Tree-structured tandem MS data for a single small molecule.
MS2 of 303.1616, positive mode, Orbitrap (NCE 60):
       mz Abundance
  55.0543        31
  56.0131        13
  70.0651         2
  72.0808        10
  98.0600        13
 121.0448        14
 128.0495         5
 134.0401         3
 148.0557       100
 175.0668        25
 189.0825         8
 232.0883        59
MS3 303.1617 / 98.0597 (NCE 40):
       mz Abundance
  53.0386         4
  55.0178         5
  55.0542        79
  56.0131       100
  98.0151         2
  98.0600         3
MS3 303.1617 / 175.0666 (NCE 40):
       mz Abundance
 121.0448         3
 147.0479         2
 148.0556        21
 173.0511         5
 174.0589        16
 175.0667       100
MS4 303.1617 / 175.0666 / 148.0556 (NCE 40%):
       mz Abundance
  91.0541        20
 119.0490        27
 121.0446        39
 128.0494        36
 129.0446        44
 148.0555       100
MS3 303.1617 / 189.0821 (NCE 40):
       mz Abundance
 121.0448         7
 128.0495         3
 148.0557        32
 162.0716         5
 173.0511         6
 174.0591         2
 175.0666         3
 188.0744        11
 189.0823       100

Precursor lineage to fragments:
C16H20FN4O+, minus C11H12FN3 gives C5H8NO+
C16H20FN4O+, minus C6H12N2O gives C10H8FN2+, minus CHN gives C9H7FN+
C16H20FN4O+, minus C5H10N2O gives C11H10FN2+
Determine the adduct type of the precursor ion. [M+H]+. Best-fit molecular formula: C16H19FN4O. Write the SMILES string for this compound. Cc1nccn1-c1ccc(F)cc1CNC(=O)N1CCCC1.
